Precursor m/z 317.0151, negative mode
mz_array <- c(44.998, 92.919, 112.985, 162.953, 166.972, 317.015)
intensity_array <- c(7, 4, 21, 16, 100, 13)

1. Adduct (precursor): [M-H]-
2. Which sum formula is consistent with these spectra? C15H11ClN2O2S
3. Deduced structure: CC(=NNC(=O)c1sc2ccccc2c1Cl)c1ccco1
4. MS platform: Orbitrap ID-X
5. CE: NCE 20/30/60 merged
